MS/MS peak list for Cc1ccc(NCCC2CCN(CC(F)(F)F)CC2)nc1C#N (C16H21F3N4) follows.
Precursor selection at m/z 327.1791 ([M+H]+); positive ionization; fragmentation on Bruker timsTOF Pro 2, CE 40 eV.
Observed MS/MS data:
83.086:3 92.031:8 95.086:2 110.022:9 111.104:3 112.037:41 117.045:4 126.053:21 134.072:10 138.053:32 146.072:76 160.088:5 166.084:15 194.116:100 200.118:2 228.150:6
Ion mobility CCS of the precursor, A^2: 165.8
